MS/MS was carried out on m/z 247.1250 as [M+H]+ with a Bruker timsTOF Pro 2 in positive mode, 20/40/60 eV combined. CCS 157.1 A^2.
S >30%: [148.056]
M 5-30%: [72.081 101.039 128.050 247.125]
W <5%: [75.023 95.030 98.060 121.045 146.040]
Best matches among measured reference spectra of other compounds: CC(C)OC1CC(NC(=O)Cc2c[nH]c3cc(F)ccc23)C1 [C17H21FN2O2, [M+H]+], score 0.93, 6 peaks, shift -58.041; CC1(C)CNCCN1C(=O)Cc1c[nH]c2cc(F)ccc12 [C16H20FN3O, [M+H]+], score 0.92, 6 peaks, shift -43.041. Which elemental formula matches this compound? C14H15FN2O. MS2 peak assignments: 148.056 C9H7FN+, 146.040 C9H5FN+, 128.050 C9H6N+, 101.039 C8H5+, 72.081 C4H10N+. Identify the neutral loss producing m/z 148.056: C5H9NO. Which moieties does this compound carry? amide, benzene ring, indole, aryl fluoride. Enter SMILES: CC1CN(C(=O)Cc2c[nH]c3cc(F)ccc23)C1.
